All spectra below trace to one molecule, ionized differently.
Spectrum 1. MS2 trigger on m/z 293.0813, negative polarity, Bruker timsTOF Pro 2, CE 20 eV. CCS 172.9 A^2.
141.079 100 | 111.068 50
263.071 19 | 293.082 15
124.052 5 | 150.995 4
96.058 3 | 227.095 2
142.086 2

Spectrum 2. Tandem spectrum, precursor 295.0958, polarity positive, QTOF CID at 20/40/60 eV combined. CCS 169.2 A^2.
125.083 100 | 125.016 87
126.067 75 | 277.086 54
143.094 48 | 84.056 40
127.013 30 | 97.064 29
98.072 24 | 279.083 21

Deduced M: 294.0886 from 293.0813 as [M-H]-; 294.0885 from 295.0958 as [M+H]+.
1. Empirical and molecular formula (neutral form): C13H15ClN4O2
2. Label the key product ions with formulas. from the [M+H]+ precursor, 277.086 C13H14ClN4O+; 143.094 C5H11N4O+; 126.067 C5H8N3O+; 125.083 C5H9N4+; 125.016 C7H6Cl+
3. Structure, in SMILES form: Cc1nc(C(CO)NC(=O)Cc2ccc(Cl)cc2)n[nH]1
4. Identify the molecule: 2-(4-chlorophenyl)-N-[(1S)-2-hydroxy-1-(5-methyl-1H-1,2,4-triazol-3-yl)ethyl]acetamide
